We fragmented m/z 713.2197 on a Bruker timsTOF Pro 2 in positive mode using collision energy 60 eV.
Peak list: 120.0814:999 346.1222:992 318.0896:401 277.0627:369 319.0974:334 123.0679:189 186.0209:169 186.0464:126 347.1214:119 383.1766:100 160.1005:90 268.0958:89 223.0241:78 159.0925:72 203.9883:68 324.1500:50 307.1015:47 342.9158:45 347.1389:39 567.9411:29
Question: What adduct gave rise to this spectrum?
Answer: [2M+Na]+
Question: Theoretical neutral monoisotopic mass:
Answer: 345.1147
Question: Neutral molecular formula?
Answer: C17H19N3O3S
Question: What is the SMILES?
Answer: CCOc1ccc(S(=O)(=O)N(CCC#N)c2cccc(C)c2)cn1
